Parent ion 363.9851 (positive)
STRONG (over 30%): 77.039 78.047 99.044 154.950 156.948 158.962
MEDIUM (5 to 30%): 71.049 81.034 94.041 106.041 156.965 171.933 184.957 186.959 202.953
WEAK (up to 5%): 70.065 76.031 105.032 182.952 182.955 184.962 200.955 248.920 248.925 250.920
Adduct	[M+H]+
Formula	C12H14BrNO5S
Fragments	156.965 C6H6Br+, 154.950 C6H4Br+, 106.041 C7H6O+, 99.044 C5H7O2+, 81.034 C5H5O+, 78.047 C6H6+, 77.039 C6H5+, 71.049 C4H7O+
Smiles	Brc1ccc(OC)c(S(=O)(=O)NC2CC(C(=O)O)C2)c1
Instrument	Bruker timsTOF Pro 2
Collision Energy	40 eV
Ccs	171.3
